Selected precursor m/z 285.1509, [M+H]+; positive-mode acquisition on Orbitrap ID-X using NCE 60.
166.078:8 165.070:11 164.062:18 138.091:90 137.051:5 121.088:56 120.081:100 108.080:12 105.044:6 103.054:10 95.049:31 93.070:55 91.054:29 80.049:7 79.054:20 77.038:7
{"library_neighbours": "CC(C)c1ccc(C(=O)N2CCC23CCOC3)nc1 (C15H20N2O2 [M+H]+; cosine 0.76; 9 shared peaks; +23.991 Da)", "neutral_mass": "284.1437", "formula": "C16H17FN4", "fragments": "164.062 C8H7FN3+, 120.081 C8H10N+, 108.080 C7H10N+, 103.054 C8H7+, 91.054 C7H7+", "groups": "benzene ring, pyridine, imidazole, aryl fluoride", "smiles": "Cc1ccc(CNc2nc3ccc(F)cc3n2C)nc1C"}
